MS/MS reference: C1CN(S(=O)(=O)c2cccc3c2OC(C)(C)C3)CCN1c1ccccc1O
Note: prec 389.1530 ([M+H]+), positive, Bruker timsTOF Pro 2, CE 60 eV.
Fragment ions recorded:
Ion m/z	abundance
91.0554	3
107.0502	4
108.0817	4
120.0455	5
134.0609	6
136.0765	100
148.0766	3
